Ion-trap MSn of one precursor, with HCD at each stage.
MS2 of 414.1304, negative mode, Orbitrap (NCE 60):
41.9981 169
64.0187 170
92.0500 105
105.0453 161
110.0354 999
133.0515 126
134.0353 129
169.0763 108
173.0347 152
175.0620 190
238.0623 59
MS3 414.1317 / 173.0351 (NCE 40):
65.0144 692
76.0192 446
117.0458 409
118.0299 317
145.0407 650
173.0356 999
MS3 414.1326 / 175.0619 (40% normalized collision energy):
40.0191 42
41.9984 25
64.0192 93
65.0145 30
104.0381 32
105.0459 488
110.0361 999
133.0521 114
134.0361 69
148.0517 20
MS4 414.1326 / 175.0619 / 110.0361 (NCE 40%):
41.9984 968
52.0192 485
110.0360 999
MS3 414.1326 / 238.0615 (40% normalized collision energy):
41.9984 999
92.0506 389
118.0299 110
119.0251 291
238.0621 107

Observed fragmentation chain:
C21H16N7O3-, minus C13H9N3O2 gives C8H7N4O-
C21H16N7O3-, minus C8H8N4O gives C13H8N3O2-
{"adduct": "[M-H]-", "formula": "C21H17N7O3", "smiles": "Cc1c(C(=O)Nc2cccc(C(=O)Nc3ccncc3)c2)cnn1-c1ccc(=O)[nH]n1"}
